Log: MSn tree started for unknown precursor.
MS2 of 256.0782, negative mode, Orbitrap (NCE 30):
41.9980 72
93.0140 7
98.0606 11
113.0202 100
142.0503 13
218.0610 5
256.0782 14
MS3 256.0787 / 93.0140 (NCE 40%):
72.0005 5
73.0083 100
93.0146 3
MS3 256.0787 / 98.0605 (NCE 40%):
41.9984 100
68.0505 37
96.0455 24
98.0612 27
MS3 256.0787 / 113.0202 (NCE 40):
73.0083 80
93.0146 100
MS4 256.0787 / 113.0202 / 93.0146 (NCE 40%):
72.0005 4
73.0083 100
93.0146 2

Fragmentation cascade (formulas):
C12H12F2NO3-, minus C6H10FNO3 gives C6H2F-
C12H12F2NO3-, minus C7H4F2O2 gives C5H8NO-
C12H12F2NO3-, minus C6H9NO3 gives C6H3F2-, minus FH gives C6H2F-
- Precursor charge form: [M-H]-
- Deduce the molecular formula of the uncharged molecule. C12H13F2NO3
- SMILES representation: O=C(O)CCCCNC(=O)c1cc(F)ccc1F
